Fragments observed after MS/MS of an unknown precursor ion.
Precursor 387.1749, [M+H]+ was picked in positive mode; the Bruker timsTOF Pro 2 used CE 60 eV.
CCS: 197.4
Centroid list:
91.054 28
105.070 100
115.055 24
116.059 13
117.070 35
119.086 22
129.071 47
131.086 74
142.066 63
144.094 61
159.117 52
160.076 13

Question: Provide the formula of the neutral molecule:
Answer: C21H26N2O3S
Question: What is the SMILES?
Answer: Cc1ccc(C2CC(C)N(C(=O)NCc3ccccc3S(C)(=O)=O)C2)cc1
